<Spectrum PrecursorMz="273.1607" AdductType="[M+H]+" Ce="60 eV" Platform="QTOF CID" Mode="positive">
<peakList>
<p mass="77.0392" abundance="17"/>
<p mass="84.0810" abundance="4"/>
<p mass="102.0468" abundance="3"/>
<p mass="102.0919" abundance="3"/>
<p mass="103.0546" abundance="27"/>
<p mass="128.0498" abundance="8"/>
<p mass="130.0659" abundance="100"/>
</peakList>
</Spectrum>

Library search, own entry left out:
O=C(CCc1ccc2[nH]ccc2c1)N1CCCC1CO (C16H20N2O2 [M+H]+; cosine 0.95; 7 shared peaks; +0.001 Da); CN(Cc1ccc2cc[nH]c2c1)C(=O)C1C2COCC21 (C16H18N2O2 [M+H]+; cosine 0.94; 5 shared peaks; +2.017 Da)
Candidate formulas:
C14H25O3P (-2.6 ppm), C16H20N2O2 (+3.5 ppm), C13H24N2O2S (-8.9 ppm); 15 CHNOPSFCl formulas within 10 ppm
Which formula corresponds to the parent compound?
C16H20N2O2
Formula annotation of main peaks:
130.0659 C9H8N+, 128.0498 C9H6N+, 84.0810 C5H10N+, 77.0392 C6H5+
Assigned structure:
O=C(CCn1ccc2ccccc21)N1CCCC1CO
